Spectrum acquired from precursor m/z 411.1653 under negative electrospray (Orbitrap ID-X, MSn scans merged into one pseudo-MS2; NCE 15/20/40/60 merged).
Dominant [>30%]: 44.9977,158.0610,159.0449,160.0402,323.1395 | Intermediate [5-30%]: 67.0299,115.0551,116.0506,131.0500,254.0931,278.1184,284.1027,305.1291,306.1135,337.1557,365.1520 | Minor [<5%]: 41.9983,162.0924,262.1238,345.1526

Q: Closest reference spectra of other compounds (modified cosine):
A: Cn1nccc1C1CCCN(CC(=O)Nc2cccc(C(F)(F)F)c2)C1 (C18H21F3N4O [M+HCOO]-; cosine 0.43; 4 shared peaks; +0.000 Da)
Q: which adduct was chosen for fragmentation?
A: [M+HCOO]-
Q: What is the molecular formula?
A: C18H21F3N4O
Q: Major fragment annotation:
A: 158.0610 C10H8NO-, 131.0500 C9H7O-, 116.0506 C8H6N-, 67.0299 C3H3N2-, 41.9983 CNO-
Q: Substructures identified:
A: amide, tertiary amine, benzene ring, piperidine, pyrazole, trifluoromethyl
Q: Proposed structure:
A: FC(F)(F)CN1CCCC(C(=O)NCc2ccccc2-n2cccn2)C1
